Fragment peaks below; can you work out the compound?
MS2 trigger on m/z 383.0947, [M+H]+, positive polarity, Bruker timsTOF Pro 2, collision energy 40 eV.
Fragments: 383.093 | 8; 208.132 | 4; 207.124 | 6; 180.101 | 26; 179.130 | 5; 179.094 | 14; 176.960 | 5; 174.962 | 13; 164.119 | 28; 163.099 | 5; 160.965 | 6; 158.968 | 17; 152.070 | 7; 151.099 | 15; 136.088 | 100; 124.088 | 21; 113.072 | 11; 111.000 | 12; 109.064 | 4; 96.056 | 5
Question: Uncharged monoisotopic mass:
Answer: 382.0866
Question: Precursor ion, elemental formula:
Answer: C16H20ClN4O3S+
Question: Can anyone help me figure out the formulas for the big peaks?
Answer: 158.968 C6H4ClOS+; 136.088 C7H10N3+; 124.088 C6H10N3+
Question: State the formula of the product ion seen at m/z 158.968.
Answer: C6H4ClOS+
Question: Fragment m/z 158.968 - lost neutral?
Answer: C10H16N4O2
Question: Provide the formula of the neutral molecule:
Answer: C16H19ClN4O3S
Question: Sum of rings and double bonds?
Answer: 9
Question: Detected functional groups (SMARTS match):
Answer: lactam; sulfonamide; benzene ring; pyrazole; aryl chloride
Question: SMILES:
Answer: CCn1nccc1N1CCCC(NS(=O)(=O)c2ccc(Cl)cc2)C1=O
